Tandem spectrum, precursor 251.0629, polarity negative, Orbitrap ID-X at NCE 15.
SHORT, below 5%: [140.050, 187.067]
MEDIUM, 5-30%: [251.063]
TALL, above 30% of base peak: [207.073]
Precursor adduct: [M-H]-
So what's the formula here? C12H10F2N2O2
Annotated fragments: 207.073 C11H9F2N2-; 187.067 C11H8FN2-
Assigned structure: Cc1ccccc1-n1ncc(C(=O)O)c1C(F)F
